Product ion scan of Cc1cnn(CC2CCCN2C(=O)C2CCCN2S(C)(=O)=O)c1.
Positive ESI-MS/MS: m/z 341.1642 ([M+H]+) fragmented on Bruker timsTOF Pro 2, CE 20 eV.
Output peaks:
148.043 = 8
166.135 = 4
259.112 = 96
261.110 = 6
341.165 = 100
